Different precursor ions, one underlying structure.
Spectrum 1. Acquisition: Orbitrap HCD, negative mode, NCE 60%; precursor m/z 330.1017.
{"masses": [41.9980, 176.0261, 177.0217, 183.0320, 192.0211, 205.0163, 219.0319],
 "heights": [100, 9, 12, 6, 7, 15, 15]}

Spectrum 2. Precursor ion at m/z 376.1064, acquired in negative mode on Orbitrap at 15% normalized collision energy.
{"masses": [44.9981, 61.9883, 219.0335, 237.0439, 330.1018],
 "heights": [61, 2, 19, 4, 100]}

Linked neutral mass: 331.1090 from 330.1017 as [M-H]-, 331.1082 from 376.1064 as [M+HCOO]-
Formula	C17H18ClN3O2
Fragments	from the [M-H]- precursor, 177.0217 C9H6ClN2-; 41.9980 CNO-
Smiles	O=C(Cn1cnc(-c2ccc(Cl)cc2)cc1=O)NC1CCCC1
